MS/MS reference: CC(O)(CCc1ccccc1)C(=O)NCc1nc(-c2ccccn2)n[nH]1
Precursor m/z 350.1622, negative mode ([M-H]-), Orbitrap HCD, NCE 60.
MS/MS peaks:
(41.014,34)  (41.998,5)  (131.050,16)  (145.052,10)  (147.081,23)  (158.060,47)  (174.078,100)  (190.049,9)
